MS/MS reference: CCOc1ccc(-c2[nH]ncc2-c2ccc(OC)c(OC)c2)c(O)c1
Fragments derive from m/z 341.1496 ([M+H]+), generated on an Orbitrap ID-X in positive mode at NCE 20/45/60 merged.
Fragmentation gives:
# LOW ABUNDANCE (<5%)
251.081 [C15H11N2O2+]; 269.092 [C15H13N2O3+]; 297.124 [C17H17N2O3+]; 298.097; 308.116 [C18H16N2O3+]; 312.111 [C17H16N2O4+]; 326.126 [C18H18N2O4+]
# LESS ABUNDANT (5-30%)
280.085 [C16H12N2O3+]; 297.088 [C16H13N2O4+]; 313.119 [C17H17N2O4+]; 325.119 [C18H17N2O4+]
# ABUNDANT (>30%)
341.149 [C19H21N2O4+]
